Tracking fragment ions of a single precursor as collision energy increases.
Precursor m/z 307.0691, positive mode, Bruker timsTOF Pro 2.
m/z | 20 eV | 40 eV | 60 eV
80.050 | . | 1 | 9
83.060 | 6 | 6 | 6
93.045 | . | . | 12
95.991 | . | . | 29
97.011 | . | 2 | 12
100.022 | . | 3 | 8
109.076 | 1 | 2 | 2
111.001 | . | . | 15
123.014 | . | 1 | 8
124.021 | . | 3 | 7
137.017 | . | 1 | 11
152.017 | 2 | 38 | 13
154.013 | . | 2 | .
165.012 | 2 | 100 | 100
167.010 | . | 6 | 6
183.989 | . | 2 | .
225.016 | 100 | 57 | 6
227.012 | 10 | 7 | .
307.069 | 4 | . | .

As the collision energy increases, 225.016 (C9H9N2OS2+) gives way to 165.012 (C7H5N2OS+) as the dominant ion.
adduct: [M+H]+
formula: C13H14N4OS2
smiles: Cc1nccn1CCSc1nc2ccsc2c(=O)n1C
